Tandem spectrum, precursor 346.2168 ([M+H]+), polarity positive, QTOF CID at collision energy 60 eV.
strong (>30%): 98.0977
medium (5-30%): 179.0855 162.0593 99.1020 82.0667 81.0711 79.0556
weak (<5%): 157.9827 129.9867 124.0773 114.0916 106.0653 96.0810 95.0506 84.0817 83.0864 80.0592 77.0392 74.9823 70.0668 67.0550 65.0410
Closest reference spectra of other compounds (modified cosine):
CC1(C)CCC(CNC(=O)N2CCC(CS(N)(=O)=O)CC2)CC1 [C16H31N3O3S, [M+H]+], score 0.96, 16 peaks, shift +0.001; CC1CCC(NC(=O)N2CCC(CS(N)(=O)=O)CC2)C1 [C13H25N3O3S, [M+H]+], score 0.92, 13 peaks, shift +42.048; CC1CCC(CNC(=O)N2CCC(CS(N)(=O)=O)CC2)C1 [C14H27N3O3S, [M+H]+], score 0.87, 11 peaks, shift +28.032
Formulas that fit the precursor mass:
C16H31N3O3S (+2.6 ppm), C13H30ClF2N5O (-3.4 ppm), C18H32ClNO3 (+7.1 ppm), C17H32NO4P (+7.6 ppm), C11H29F2N7OS (-7.9 ppm); 24 CHNOPSFCl formulas within 10 ppm
Neutral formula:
C16H31N3O3S
Which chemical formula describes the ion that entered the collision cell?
C16H32N3O3S+
Which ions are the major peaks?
162.0593 C6H12NO2S+; 98.0977 C6H12N+; 95.0506 C6H7O+; 83.0864 C6H11+; 82.0667 C5H8N+; 81.0711 C6H9+; 79.0556 C6H7+; 77.0392 C6H5+
Structure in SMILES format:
CC(CC1CCCCC1)NC(=O)N1CCC(CS(N)(=O)=O)CC1
